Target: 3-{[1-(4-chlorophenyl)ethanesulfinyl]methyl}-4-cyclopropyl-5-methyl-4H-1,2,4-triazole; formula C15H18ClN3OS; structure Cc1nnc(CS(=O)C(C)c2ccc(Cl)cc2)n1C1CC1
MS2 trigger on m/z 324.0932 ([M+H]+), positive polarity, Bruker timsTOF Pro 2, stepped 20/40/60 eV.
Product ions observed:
95.061 2
97.064 9
103.055 7 C8H7+
110.072 3 C5H8N3+
122.072 57 C6H8N3+
136.088 39 C7H10N3+
137.095 41
139.032 11 C8H8Cl+
168.060 3 C7H10N3S+
185.062 4 C7H11N3OS+
186.071 100
CCS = 166.7
